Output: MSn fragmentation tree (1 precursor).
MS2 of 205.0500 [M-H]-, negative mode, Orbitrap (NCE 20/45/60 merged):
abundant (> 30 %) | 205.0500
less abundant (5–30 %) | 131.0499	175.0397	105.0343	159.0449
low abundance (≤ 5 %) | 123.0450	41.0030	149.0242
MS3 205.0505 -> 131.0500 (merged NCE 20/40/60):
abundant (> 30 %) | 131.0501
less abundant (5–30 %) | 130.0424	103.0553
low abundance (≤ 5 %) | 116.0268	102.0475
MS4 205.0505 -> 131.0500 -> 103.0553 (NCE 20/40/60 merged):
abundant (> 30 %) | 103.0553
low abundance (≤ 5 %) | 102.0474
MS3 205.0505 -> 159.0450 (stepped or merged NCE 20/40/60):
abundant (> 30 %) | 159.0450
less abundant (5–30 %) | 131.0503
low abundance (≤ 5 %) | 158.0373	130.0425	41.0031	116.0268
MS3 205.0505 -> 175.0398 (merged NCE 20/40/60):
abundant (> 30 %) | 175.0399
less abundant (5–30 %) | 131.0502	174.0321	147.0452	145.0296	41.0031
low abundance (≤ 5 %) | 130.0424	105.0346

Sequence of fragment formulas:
C11H9O4- -(C2H2O3)-> C9H7O- -(CO)-> C8H7-
C11H9O4- -(CH2O2)-> C10H7O2-
C11H9O4- -(CH2O)-> C10H7O3-
formula	C11H10O4
smiles	Cc1cc(O)cc2c(=O)oc(CO)cc12
name	7-Hydroxy-3-(hydroxymethyl)-5-methylisochromen-1-one
